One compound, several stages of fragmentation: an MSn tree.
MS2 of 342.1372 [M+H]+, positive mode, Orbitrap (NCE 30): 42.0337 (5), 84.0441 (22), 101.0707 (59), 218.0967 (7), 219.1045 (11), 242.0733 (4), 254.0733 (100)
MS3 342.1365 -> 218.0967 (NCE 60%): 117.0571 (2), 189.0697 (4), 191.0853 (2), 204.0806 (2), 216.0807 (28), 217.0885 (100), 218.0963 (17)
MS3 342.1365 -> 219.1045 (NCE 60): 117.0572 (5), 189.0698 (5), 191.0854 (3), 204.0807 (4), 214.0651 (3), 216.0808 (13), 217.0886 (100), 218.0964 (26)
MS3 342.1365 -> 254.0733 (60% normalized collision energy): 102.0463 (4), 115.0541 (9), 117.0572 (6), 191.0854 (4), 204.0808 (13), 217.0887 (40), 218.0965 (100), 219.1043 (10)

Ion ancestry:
C19H21ClN3O+ -(C3H9ClN2O)-> C16H12N+
C19H21ClN3O+ -(C3H8ClN2O)-> C16H13N+
C19H21ClN3O+ -(C3H8N2O)-> C16H13ClN+
Q: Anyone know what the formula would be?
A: C19H20ClN3O
Q: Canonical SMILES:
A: c1ccc(Cl)c(C(CNCCC(N)=O)c2c[nH]c3ccccc23)c1
